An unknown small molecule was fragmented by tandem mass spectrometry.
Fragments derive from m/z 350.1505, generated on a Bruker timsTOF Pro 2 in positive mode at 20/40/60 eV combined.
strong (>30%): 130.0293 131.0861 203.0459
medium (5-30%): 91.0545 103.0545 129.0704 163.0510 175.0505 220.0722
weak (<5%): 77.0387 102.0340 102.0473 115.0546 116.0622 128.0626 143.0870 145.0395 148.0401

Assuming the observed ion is [M+H]+, M is 350.1505 - 1.0073 = 349.1432 Da.
Formula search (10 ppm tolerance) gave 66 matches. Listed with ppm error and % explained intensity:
C13H19N9OS -0.3 ppm, 87%
C17H20FN3O4 -1.6 ppm, 100%
C20H19N3O3 +1.7 ppm, 99%
C15H20ClN7O +4.1 ppm, 99%
Fragment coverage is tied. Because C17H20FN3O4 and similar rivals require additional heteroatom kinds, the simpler C20H19N3O3 is chosen (+1.7 ppm; RDBE 13).
Which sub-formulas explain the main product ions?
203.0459 C10H7N2O3+, loss of C10H13N
175.0505 C9H7N2O2+, loss of C11H13NO
131.0861 C10H11+, loss of C10H9N3O3
130.0293 C8H4NO+, loss of C12H16N2O2
103.0545 C8H7+, loss of C12H13N3O3
Interpreted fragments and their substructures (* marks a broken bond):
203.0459 *C(=O)Cn1[nH]c(=O)c2ccccc2c1=O
175.0505 *Cn1[nH]c(=O)c2ccccc2c1=O
131.0861 *C1(c2ccccc2)CCC1
Everything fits O=C(Cn1[nH]c(=O)c2ccccc2c1=O)NC1(c2ccccc2)CCC1, a C20H19N3O3 molecule.
